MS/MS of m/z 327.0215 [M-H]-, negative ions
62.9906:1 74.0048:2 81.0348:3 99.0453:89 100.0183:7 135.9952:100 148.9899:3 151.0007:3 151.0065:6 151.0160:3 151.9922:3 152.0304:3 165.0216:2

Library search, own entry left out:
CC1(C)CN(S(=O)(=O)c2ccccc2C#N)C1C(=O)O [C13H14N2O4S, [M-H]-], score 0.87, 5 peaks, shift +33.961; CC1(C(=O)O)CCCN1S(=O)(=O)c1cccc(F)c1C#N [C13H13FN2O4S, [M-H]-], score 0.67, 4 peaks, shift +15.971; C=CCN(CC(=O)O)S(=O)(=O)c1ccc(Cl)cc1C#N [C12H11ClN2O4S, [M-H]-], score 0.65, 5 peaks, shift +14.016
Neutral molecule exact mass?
328.0285
Formulas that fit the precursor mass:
C8H16ClF2O7P (-0.8 ppm), C13H13ClN2O4S (+1.0 ppm), C15H9F4O2P (+3.5 ppm), C14H8N4O4S (+6.6 ppm), C11H16Cl2FN2O2P (-6.9 ppm); 112 CHNOPSFCl formulas within 10 ppm
What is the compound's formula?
C13H13ClN2O4S
Putative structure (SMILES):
CC1(C)CN(S(=O)(=O)c2ccc(Cl)cc2C#N)C1C(=O)O
Which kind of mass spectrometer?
Bruker timsTOF Pro 2
CE:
60 eV
Collision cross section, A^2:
169.4
